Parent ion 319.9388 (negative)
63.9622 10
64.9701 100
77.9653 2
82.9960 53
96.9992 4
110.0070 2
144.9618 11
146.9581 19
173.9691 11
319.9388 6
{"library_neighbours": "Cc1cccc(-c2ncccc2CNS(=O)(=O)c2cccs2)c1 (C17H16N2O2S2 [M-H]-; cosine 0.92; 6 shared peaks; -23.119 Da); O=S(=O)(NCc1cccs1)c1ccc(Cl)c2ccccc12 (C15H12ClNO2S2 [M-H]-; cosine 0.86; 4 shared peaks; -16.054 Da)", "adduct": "[M-H]-", "formula": "C11H9Cl2NO2S2", "precursor_ion": "C11H8Cl2NO2S2-", "smiles": "c1cc(CNS(=O)(=O)c2cccs2)c(Cl)cc1Cl", "instrument": "Orbitrap ID-X", "collision_energy": "NCE 45"}
